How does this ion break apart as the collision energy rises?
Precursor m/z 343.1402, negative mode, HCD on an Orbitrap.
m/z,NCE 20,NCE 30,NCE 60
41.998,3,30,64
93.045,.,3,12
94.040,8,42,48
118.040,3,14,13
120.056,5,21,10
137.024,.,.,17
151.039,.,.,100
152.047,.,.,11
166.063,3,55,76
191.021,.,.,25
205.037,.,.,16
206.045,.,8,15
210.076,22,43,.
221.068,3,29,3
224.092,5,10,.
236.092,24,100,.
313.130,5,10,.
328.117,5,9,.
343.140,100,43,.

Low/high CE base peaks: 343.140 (C17H19N4O4-) / 151.039 (C8H7O3-).
adduct	[M-H]-
fragments	313.130 C16H17N4O3-; 236.092 C12H14NO4-; 210.076 C10H12NO4-; 206.045 C10H8NO4-; 151.039 C8H7O3-; 120.056 C6H6N3-; 118.040 C6H4N3-; 94.040 C4H4N3-
formula	C17H20N4O4
smiles	COc1cc(C(=O)NC2CN(c3cnccn3)C2)cc(OC)c1OC
